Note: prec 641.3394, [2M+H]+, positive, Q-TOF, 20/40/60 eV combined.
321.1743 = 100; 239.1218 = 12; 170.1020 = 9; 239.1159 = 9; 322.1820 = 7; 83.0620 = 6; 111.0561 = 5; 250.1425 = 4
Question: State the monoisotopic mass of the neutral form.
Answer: 320.1649
Question: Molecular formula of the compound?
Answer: C16H21FN4O2
Question: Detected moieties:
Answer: urea, benzene ring, pyrazole, aryl fluoride
Question: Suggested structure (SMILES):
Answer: CC(CNC(=O)NC(C)c1cnn(C)c1)Oc1cccc(F)c1
